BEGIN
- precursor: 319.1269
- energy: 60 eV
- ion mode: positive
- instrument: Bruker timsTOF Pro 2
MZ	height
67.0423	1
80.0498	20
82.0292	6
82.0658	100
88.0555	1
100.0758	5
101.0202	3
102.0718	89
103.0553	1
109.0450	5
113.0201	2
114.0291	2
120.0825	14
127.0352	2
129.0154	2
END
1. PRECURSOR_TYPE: [M+H]+
2. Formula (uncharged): C14H17F3N2O3
3. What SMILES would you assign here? O=C(NCCOc1ccc(F)cc1F)N1CC(F)CC1CO
